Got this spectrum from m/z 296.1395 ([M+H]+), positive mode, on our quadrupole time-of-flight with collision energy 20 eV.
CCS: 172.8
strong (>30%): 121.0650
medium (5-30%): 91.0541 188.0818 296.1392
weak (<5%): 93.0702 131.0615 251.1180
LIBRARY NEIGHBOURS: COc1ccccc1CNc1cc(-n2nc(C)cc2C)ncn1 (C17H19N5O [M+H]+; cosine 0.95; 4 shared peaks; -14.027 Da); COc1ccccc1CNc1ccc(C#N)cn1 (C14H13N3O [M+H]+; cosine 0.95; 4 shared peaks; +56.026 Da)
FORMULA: C17H17N3O2
FRAGMENTS: 188.0818 C10H10N3O+, 121.0650 C8H9O+, 91.0541 C7H7+
DIAGNOSTIC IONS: 91.0541 = benzyl/tropylium
SMILES: COc1ccccc1CNC(=O)Cn1ncc2ccccc21
